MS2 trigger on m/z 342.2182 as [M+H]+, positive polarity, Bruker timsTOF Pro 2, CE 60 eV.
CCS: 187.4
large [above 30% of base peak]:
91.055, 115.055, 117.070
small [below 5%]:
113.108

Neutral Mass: 341.2103
Precursor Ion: C20H28N3O2+
Fragments: 117.070 C9H9+, 115.055 C9H7+, 91.055 C7H7+
Formula: C20H27N3O2
Rdbe: 9
Groups: amide; tertiary amine; benzene ring; piperazine
Smiles: C(=O)(NC1CC1)C(C)N1CCN(C(=O)C2(c3ccccc3)CC2)CC1
